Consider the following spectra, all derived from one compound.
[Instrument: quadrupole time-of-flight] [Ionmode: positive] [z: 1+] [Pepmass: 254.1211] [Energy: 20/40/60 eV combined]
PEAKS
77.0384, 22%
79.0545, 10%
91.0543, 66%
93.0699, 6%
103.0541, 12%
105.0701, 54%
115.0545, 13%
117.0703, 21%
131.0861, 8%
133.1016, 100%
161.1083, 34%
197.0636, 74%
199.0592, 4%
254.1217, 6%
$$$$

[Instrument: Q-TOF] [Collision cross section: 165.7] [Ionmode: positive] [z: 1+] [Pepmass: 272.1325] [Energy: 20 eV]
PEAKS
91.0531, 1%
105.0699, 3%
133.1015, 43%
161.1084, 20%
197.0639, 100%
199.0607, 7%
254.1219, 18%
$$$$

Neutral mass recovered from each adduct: 271.1244 from 254.1211 as [M+H-H2O]+, 271.1252 from 272.1325 as [M+H]+.
Empirical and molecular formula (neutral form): C13H21NO3S. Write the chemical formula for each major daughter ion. from the [M+H-H2O]+ precursor, 197.0636 C10H13O2S+, 133.1016 C10H13+, 117.0703 C9H9+, 115.0545 C9H7+, 77.0384 C6H5+. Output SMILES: CC(O)CNS(=O)(=O)c1ccc(C(C)(C)C)cc1.
